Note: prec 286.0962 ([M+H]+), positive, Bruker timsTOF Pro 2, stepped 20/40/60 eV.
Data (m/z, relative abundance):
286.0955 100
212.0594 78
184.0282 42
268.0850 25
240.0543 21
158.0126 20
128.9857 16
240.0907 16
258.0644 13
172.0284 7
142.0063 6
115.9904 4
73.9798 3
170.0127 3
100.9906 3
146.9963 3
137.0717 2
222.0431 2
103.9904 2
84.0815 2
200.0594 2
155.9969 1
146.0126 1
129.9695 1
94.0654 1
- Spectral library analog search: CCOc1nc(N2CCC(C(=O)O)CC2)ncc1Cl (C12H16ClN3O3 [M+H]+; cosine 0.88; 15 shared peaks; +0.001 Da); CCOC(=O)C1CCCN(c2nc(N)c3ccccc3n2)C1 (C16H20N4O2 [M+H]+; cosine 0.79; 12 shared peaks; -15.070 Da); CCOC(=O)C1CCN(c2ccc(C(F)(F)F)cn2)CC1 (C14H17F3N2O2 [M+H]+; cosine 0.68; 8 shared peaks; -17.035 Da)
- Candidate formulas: C12H16ClN3O3 (+3.2 ppm), C10H18ClF2N3S (+3.9 ppm), C7H14ClF2N7O (-9.5 ppm); 29 CHNOPSFCl formulas within 10 ppm
- What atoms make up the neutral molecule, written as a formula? C12H16ClN3O3
- Ion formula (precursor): C12H17ClN3O3+
- Annotate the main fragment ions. 268.0850 C12H15ClN3O2+; 258.0644 C10H13ClN3O3+; 240.0907 C11H15ClN3O+; 240.0543 C10H11ClN3O2+; 212.0594 C9H11ClN3O+; 184.0282 C7H7ClN3O+; 158.0126 C5H5ClN3O+; 128.9857 C4H2ClN2O+
- Structural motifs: carboxylic acid, piperidine, pyrimidine, aryl chloride
- What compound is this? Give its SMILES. CCOc1nc(N2CCCC(C(=O)O)C2)ncc1Cl
